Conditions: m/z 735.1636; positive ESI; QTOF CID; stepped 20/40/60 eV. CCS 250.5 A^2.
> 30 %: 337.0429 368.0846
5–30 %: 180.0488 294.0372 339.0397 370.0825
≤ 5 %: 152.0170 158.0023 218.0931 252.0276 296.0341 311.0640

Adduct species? [2M+H]+. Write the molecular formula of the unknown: C14H17N5O3S2. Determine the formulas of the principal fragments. 368.0846 C14H18N5O3S2+. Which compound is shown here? 1-[2-({5-[(2-ethoxyphenyl)amino]-1,3,4-thiadiazol-2-yl}sulfanyl)acetyl]-3-methylurea. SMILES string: CCOc1ccccc1Nc1nnc(SCC(=O)NC(=O)NC)s1.
